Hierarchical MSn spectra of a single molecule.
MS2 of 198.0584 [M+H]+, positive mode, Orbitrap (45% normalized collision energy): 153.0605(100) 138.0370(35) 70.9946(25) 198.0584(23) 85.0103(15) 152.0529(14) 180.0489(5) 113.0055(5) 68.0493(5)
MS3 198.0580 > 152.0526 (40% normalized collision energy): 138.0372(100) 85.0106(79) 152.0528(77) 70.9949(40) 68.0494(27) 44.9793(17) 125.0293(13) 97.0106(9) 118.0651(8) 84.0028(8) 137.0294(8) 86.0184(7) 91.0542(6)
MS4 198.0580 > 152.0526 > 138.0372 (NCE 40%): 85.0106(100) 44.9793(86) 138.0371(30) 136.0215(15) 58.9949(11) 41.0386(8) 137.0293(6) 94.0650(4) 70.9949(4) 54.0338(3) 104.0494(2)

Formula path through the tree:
C9H12NO2S+ -(CH2O2)-> C8H10NS+ -(CH2)-> C7H8NS+
Formula	C9H11NO2S
Smiles	Cc1nc(C2CC2)sc1CC(=O)O
